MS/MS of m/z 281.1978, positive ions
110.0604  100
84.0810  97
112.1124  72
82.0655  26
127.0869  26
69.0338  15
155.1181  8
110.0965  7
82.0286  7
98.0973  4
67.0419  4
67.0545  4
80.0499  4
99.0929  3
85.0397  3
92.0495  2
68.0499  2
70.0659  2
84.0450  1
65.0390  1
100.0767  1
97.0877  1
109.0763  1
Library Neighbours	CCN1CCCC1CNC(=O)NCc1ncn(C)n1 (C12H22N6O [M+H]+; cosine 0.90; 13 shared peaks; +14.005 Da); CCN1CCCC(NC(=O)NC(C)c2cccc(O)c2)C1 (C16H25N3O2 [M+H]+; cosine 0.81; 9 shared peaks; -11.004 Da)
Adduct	[M+H]+
Candidate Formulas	C11H25FN4O3 (-1.9 ppm), C14H24N4O2 (+2.1 ppm), C13H29ClN2O2 (-4.4 ppm), C9H25ClN8 (+5.2 ppm); 7 CHNOPSFCl formulas within 10 ppm
Formula	C14H24N4O2
Rdbe	5
Name	1-[(4,5-dimethyl-1,3-oxazol-2-yl)methyl]-3-[(1-ethylpyrrolidin-2-yl)methyl]urea
Smiles	C(C)N1CCCC1CNC(=O)NCc1nc(C)c(C)o1
Instrument	Bruker timsTOF Pro 2
Collision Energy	60 eV
Ccs	166.1
